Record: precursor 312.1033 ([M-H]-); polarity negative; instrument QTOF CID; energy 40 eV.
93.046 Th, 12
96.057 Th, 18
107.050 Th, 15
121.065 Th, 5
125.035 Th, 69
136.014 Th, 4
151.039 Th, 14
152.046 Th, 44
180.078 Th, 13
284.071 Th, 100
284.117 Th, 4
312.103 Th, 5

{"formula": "C13H19N3O4S", "fragments": "284.071 C11H14N3O4S-; 180.078 C8H10N3O2-; 152.046 C6H6N3O2-; 136.014 C5H2N3O2-; 125.035 C5H5N2O2-; 96.057 C4H6N3-; 93.046 C5H5N2-", "neutral_losses": "C2H4 (ethylene) to 284.071", "smiles": "O=S(=O)(CCCC=C)Nc1nc2n(c1C(=O)OC)CCC2"}
